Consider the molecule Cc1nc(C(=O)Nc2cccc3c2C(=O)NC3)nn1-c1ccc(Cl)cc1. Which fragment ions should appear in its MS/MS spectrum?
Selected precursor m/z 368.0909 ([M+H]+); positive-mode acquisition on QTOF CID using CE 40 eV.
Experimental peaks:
89.039 <6%>
99.000 <3%>
111.000 <5%>
123.000 <5%>
151.006 <29%>
220.027 <72%>
238.039 <7%>
350.080 <100%>
Ion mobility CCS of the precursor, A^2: 191.1
